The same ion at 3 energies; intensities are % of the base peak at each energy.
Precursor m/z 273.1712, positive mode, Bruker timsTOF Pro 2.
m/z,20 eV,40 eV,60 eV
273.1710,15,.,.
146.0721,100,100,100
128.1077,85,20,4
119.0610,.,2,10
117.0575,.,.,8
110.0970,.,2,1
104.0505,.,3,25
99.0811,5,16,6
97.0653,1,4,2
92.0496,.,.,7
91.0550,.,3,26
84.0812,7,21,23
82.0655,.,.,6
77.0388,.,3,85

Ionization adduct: [M+H]+
Empirical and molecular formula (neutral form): C15H20N4O
Which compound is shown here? [1-(oxolan-2-yl)ethyl][(4-phenyl-4H-1,2,4-triazol-3-yl)methyl]amine
Write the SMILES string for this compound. c1(CNC(C)C2CCCO2)nncn1-c1ccccc1
